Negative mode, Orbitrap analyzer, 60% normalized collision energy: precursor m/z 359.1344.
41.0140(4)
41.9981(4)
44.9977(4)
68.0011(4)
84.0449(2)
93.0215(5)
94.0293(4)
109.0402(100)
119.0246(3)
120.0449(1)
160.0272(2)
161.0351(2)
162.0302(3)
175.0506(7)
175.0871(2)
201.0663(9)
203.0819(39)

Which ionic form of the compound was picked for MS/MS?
[M+HCOO]-
What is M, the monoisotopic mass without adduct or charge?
314.1379
Candidate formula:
C16H18N4O3
Note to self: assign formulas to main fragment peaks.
203.0819 C11H11N2O2-, 201.0663 C11H9N2O2-, 175.0506 C9H7N2O2-, 109.0402 C5H5N2O-, 94.0293 C5H4NO-, 68.0011 C2N2O-, 41.9981 CNO-, 41.0140 CHN2-
Identify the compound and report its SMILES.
O=C(c1cncc(O)c1)N1CCCCC1c1noc(C2CC2)n1
